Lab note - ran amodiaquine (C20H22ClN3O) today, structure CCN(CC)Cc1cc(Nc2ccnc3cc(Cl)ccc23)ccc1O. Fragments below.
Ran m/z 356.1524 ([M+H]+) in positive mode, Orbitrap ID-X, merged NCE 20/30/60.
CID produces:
74.096 3 C4H12N+
167.073 2
177.034 3
188.026 3
202.042 3
219.092 6 C15H11N2+
220.100 5 C15H12N2+
228.058 3
238.042 4 C15H9ClN+
240.045 2
248.095 3
255.068 13 C15H12ClN2+
283.064 100 C16H12ClN2O+
356.152 2 C20H23ClN3O+
